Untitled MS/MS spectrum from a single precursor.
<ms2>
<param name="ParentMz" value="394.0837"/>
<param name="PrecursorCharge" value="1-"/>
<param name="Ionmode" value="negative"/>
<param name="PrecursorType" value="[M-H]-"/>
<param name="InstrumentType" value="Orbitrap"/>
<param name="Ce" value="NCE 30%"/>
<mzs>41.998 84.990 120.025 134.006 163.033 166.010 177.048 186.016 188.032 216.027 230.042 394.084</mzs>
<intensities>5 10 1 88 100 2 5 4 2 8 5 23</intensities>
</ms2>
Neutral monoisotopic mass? 395.0915
Write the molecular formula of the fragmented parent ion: C18H15F3N3O2S-
MS2 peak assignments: 84.990 CF3O-, 41.998 CNO-
Any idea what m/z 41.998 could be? CNO-
The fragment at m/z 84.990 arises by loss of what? C17H15N3OS
Diagnostic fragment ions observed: 41.998 = cyanate
So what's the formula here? C18H16F3N3O2S
Double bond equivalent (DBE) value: 11
What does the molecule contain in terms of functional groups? amide, aniline nitrogen, benzene ring, thiazole, trifluoromethyl
Identify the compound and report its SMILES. c1(N(C)CC(=O)NCc2ccc(OC(F)(F)F)cc2)nc2ccccc2s1
